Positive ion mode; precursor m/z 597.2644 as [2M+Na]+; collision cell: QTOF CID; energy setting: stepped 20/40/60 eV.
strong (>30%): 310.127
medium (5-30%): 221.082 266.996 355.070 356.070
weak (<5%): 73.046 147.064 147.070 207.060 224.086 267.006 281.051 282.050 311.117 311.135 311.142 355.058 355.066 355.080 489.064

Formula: C14H17N5O2
Fragments: 310.127 C14H17N5NaO2+
Smiles: NC(=O)C1CCCCN1Cc1nc(-c2cccnc2)no1
